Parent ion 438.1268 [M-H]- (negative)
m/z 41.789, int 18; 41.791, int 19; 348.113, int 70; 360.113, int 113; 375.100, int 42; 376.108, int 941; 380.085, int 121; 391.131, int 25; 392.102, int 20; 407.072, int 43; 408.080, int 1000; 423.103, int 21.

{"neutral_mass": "439.1354", "formula": "C26H21N3O2S", "smiles": "COc1ccc2cc(-c3nc(-c4ccc([S+](C)[O-])cc4)[nH]c3-c3ccncc3)ccc2c1", "instrument": "Orbitrap ID-X", "collision_energy": "60% (normalized)"}
